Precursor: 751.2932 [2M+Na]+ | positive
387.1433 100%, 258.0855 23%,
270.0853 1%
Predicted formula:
C20H20N4O3
Interpreted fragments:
387.1433 C20H20N4NaO3+, 258.0855 C11H13N3NaO3+
What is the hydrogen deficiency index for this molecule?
13
2D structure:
CC(=O)Nc1cc(NC(C)=O)cc(C(=O)NCc2cc3ccccc3[nH]2)c1
Compound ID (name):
3,5-diacetamido-N-[(1H-indol-2-yl)methyl]benzamide
MS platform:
Bruker timsTOF Pro 2
Collision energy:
60 eV
Collision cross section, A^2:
247.0
